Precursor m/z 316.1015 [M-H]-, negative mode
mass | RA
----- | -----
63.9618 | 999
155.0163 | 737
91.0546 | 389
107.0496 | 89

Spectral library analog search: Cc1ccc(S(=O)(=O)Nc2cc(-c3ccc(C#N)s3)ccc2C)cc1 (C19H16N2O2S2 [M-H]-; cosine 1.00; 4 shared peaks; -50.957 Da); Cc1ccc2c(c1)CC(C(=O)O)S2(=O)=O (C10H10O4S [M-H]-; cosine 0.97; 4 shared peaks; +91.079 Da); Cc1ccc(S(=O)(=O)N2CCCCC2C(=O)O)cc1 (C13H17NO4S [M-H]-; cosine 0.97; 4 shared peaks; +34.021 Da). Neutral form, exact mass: 317.1086. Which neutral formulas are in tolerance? C17H19NO3S (+0.7 ppm), C15H21F2NS2 (+1.4 ppm), C14H20FNO4S (-2.9 ppm), C12H14F3N5O2 (-3.7 ppm), C14H17F2NO5 (+4.1 ppm); 24 CHNOPSFCl formulas within 5 ppm. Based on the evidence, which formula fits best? C17H19NO3S. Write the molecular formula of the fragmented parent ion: C17H18NO3S-. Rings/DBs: 9. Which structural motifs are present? amide, sulfone, benzene ring. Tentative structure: Cc1ccc(S(=O)(=O)CCCC(=O)Nc2ccccc2)cc1. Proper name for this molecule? N-phenyl-4-tosylbutanamide. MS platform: Orbitrap ID-X. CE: NCE 60%.
